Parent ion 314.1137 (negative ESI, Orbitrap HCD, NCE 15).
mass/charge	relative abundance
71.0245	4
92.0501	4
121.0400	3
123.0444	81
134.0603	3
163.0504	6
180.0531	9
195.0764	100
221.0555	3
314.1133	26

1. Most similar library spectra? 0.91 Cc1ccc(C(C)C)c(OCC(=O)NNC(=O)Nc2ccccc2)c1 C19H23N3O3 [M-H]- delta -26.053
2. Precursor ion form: [M-H]-
3. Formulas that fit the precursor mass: C13H21ClF3NO2 (-1.0 ppm), C16H17N3O4 (-2.9 ppm), C16H23ClFNS (-4.4 ppm); 20 CHNOPSFCl formulas within 5 ppm
4. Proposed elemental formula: C16H17N3O4
5. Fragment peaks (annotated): 195.0764 C9H11N2O3-; 180.0531 C8H8N2O3-; 163.0504 C8H7N2O2-; 123.0444 C7H7O2-; 71.0245 C2H3N2O-
6. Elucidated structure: COc1ccccc1OCC(=O)NNC(=O)Nc1ccccc1
